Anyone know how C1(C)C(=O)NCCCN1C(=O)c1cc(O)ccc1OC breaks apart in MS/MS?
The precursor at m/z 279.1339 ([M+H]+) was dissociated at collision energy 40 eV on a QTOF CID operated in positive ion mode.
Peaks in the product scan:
# >30%
151.040 [C8H7O3+]
# 5-30%
93.034 [C6H5O+], 108.021 [C6H4O2+], 136.017
# <5%
95.050 [C6H7O+], 208.097 [C11H14NO3+]
